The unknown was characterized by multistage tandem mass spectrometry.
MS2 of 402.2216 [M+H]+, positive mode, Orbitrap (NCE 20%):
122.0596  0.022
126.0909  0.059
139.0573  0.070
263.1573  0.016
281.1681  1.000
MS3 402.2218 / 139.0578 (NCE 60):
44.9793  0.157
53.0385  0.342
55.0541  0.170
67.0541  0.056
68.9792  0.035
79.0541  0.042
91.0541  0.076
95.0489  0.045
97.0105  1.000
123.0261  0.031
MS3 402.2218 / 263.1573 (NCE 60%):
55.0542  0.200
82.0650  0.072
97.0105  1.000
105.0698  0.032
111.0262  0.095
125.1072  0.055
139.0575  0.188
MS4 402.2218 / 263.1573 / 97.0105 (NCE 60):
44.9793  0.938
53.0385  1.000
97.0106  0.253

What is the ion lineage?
C22H32N3O2S+, minus C14H21N3O2 gives C8H11S+
C22H32N3O2S+, minus C7H9NO2 gives C15H23N2S+, minus C10H18N2 gives C5H5S+
FORMULA: C22H31N3O2S
CLASS: Organoheterocyclic compounds > Piperidines > N-acylpiperidines
NAME: 2-[1-(3,5-DIMETHYL-1H-PYRROLE-2-CARBONYL)PIPERIDIN-4-YL]-N-[2-METHYL-1-(THIOPHEN-2-YL)PROPYL]ACETAMIDE
SMILES: Cc1cc(C)c(C(=O)N2CCC(CC(=O)NC(c3cccs3)C(C)C)CC2)[nH]1
